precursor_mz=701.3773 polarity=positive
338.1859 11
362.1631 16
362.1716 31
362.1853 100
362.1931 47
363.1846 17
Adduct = [2M+Na]+
Formula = C20H25N3O2
Precursor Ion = C40H50N6NaO4+
Instrument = Bruker timsTOF Pro 2
Collision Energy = 20/40/60 eV combined
Ccs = 267.3
